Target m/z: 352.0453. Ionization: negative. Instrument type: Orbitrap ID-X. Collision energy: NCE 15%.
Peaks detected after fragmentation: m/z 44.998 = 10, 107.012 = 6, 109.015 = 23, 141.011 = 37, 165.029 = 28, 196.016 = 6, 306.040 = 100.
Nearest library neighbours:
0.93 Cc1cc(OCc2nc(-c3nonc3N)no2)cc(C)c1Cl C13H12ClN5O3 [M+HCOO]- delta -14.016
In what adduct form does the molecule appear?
[M+HCOO]-
Which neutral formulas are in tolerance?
C12H10ClN5O3 (-0.4 ppm), C9H13N3O7S (-1.1 ppm), C10H11F6NOS (+1.8 ppm); 36 CHNOPSFCl formulas within 5 ppm
Assigned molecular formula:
C12H10ClN5O3
Top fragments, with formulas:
306.040 C12H9ClN5O3-, 165.029 C5H3N5O2-, 141.011 C7H6ClO-, 109.015 C3HN4O-
Resolved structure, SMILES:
Cc1cc(Cl)ccc1OCc1nc(-c2nonc2N)no1
